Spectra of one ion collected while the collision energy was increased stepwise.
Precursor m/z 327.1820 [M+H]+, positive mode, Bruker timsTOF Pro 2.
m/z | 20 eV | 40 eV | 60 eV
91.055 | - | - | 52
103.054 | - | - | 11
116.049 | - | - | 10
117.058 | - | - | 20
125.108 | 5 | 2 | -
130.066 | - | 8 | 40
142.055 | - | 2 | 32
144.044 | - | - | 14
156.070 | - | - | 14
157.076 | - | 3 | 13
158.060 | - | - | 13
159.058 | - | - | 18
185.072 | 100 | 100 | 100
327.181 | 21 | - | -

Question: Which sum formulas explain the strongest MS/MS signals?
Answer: 185.072 C11H9N2O+; 159.058 C9H7N2O+; 157.076 C10H9N2+; 156.070 C10H8N2+; 142.055 C9H6N2+; 117.058 C8H7N+; 116.049 C8H6N+; 91.055 C7H7+
Question: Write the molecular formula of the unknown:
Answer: C18H22N4O2
Question: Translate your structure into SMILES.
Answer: Cc1ccccc1-n1cc(C(=O)NC2CCC(=O)NC2(C)C)cn1
